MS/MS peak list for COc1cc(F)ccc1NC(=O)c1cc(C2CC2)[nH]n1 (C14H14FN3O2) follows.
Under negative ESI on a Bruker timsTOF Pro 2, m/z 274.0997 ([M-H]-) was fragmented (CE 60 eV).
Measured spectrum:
Ion m/z    height
65.0149    7
65.0177    2
105.0217   5
105.0251   3
107.0613   7
120.0251   6
125.0285   100
132.0565   3
136.0252   3
148.0441   5
152.0153   29
173.0389   23
CCS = 166.5
